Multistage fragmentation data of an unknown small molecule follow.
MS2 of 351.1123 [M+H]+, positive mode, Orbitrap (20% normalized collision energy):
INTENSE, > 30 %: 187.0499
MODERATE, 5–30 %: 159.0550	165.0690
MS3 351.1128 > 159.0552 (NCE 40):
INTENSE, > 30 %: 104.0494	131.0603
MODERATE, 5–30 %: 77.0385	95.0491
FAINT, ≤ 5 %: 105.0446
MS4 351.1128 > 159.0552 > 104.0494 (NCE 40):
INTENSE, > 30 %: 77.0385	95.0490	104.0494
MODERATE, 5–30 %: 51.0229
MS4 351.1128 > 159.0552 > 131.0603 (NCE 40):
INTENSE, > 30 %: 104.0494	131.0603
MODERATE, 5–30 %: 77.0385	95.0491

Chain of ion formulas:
C15H19N4O4S+ -(C6H12N2O3S)-> C9H7N2O+ -(C2HNO)-> C7H6N+
C15H19N4O4S+ -(C6H12N2O3S)-> C9H7N2O+ -(CO)-> C8H7N2+
Formula	C15H18N4O4S
Smiles	CS(=O)(=O)N1CCN(C(=O)Cn2c(=O)cnc3ccccc32)CC1
